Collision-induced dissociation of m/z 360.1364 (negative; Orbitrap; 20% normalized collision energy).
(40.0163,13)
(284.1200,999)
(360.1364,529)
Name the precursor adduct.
[M-H]-
Formulas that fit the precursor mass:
C18H20FN3O4 (-0.3 ppm), C13H21ClFN7O2 (+2.1 ppm), C9H19F4N9S (+4.6 ppm), C16H25FNO5P (-4.9 ppm); 43 CHNOPSFCl formulas within 5 ppm
Formula:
C18H20FN3O4
SMILES:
COCC1(C(=O)O)CCN(C(=O)c2cc(-c3ccc(F)cc3)n[nH]2)CC1
